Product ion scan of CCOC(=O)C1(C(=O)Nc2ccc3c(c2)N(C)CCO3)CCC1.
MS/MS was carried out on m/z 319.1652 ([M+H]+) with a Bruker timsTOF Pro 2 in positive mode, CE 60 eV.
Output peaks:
strong (>30%): 81.033 99.044 148.072 149.071 163.087 172.065 175.052 187.087
